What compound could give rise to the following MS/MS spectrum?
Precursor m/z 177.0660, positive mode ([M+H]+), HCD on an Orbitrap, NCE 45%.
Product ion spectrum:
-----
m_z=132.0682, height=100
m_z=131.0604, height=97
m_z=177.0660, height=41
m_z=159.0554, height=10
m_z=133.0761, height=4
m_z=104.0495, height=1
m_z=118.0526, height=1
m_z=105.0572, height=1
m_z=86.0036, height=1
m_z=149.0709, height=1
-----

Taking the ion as [M+H]+, the neutral mass is 177.0660 - 1.0073 = 176.0587 Da.
With 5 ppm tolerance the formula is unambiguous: C9H8N2O2 (+0.8 ppm, RDBE 7).
Fragment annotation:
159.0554 C9H7N2O+, loss of water (H2O)
133.0761 C8H9N2+, loss of carbon dioxide (CO2)
132.0682 C8H8N2+, loss of CHO2
131.0604 C8H7N2+, loss of formic acid (or H2O + CO) (CH2O2)
Substructure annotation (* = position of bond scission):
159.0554 *C(=O)Cc1c[nH]c2cnccc12
133.0761 *Cc1c[nH]c2cnccc12
132.0682 *Cc1c[nH]c2cnccc12
131.0604 *Cc1c[nH]c2cnccc12
Confirmed: O=C(O)Cc1c[nH]c2cnccc12 (C9H8N2O2).
